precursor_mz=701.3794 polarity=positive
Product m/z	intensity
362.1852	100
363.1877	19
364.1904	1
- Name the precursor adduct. [2M+Na]+
- Provide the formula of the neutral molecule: C20H25N3O2
- Best-matching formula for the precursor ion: C40H50N6NaO4+
- Which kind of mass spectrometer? Bruker timsTOF Pro 2
- CE: stepped 20/40/60 eV
- Collision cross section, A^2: 254.5
